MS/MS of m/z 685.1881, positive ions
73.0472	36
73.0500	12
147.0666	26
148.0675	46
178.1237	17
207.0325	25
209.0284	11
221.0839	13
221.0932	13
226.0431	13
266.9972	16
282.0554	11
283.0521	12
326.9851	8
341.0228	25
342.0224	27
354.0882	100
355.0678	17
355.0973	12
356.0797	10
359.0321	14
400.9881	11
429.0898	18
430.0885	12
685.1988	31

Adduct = [2M+Na]+
Neutral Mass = 331.0991
Formula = C16H17N3O3S
Fragments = 354.0882 C16H17N3NaO3S+
Smiles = Cc1cc(N(CC2CCC2)S(=O)(=O)c2cccc(C#N)c2)no1
Instrument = Bruker timsTOF Pro 2
Collision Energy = 20/40/60 eV combined
Ccs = 242.4
